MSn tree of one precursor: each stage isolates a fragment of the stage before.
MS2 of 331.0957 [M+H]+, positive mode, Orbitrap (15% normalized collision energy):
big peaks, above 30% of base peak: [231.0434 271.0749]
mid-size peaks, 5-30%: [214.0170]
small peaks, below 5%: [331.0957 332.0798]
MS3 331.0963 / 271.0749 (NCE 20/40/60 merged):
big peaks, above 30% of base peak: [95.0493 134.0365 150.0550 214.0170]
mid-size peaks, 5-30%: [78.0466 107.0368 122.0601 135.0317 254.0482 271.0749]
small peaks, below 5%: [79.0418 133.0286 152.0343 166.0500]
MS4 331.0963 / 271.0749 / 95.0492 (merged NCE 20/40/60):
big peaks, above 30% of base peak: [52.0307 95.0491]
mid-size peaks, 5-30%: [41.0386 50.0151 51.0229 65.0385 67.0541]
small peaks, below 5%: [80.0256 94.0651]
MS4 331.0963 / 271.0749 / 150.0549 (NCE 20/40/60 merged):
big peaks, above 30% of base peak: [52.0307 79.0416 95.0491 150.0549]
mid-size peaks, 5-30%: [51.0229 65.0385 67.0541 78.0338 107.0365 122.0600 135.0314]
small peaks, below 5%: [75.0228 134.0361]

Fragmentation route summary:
C13H19N2O6S+, minus C2H4O2 gives C11H15N2O4S+, minus C3H7NO2S gives C8H8NO2+
{"formula": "C13H18N2O6S", "smiles": "COc1ccc(S(=O)(=O)NC(C)(C)CC(=O)O)cc1C(N)=O"}
